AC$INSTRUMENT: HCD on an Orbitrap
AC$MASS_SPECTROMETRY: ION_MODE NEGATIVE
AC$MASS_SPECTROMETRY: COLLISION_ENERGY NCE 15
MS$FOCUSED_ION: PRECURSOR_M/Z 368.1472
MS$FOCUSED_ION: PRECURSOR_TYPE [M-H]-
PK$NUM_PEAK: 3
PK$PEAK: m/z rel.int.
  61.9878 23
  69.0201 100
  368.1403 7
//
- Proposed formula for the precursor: C17H18N7O3-
- Neutral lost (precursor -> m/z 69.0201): C16H17N3O3
- Write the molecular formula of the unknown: C17H19N7O3
- Rings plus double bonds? 12
- Structural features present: amide; lactam; benzene ring
- Proposed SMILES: CC12CCC(=O)N1c1ccccc1C(=O)N2CC(=O)NCCn1ncnn1
